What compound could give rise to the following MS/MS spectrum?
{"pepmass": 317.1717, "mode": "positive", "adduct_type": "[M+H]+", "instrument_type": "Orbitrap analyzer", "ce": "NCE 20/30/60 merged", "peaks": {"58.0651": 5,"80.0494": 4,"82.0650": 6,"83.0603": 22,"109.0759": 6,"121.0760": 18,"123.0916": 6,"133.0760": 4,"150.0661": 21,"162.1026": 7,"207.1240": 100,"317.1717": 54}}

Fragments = 207.1240 C10H15N4O+; 162.1026 C9H12N3+; 150.0661 C7H8N3O+; 123.0916 C7H11N2+; 121.0760 C7H9N2+; 109.0759 C6H9N2+; 83.0603 C4H7N2+; 82.0650 C5H8N+
Formula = C15H20N6O2
Smiles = CN1CC(NC(=O)c2nc(C3CC3)no2)C(c2cncn2C)C1
